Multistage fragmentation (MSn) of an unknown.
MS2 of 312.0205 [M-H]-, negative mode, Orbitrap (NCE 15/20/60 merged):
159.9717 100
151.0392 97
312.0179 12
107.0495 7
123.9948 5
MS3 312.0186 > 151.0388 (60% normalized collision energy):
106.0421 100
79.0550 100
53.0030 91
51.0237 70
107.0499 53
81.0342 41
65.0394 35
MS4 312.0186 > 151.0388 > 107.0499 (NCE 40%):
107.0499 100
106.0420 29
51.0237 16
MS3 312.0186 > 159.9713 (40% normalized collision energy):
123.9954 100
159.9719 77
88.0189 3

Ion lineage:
C14H12Cl2NO3- -(C5H11ClNO2)-> C9HClO-
- Proposed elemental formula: C14H13Cl2NO3
- Resolved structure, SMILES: O=C(O)C1CC=CCC1C(=O)Nc1cc(Cl)ccc1Cl
